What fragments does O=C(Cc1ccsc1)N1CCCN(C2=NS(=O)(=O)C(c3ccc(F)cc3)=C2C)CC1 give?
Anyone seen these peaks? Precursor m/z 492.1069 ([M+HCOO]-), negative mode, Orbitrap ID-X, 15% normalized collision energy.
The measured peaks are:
44.9978 100
160.0564 5
256.0594 6
258.1404 27
282.0388 6
382.1389 58
384.1543 6
446.1007 87
